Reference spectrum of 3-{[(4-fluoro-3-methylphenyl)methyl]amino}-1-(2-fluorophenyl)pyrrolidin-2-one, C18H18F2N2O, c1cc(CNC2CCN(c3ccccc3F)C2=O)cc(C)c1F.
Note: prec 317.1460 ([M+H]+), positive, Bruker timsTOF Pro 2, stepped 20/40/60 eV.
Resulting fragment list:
abundant [> 30 %]: 123.061 | less abundant [5–30 %]: 77.039,103.054 | low abundance [≤ 5 %]: 97.045,317.146
CCS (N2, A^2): 178.3
